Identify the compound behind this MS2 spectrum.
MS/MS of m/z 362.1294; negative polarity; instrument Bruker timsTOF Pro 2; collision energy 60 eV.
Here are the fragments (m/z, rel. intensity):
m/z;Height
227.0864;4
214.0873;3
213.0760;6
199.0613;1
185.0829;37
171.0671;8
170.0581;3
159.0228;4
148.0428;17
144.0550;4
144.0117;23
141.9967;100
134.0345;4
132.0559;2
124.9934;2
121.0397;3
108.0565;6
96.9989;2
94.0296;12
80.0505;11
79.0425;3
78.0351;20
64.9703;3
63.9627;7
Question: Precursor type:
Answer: [M-H]-
Question: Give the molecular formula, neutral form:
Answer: C16H21N5O3S
Question: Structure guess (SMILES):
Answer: Cc1nnccc1NC(=O)c1cc(S(=O)(=O)N2CCCCC2)cn1C
